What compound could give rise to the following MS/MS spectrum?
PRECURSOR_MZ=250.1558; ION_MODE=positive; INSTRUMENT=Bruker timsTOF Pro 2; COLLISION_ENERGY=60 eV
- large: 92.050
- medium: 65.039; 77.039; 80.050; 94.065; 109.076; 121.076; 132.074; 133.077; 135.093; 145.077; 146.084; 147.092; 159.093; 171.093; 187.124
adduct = [M+H]+
neutral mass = 249.1477
fragments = 171.093 C11H11N2+; 159.093 C10H11N2+; 145.077 C9H9N2+; 121.076 C7H9N2+; 109.076 C6H9N2+; 92.050 C6H6N+; 77.039 C6H5+; 65.039 C5H5+
formula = C13H19N3O2
groups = amide; alcohol; aniline nitrogen; pyridine; piperidine
name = 2-[3-hydroxy-1-(4-methylpyridin-2-yl)piperidin-3-yl]acetamide
smiles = C1CN(c2cc(C)ccn2)CC(O)(CC(N)=O)C1
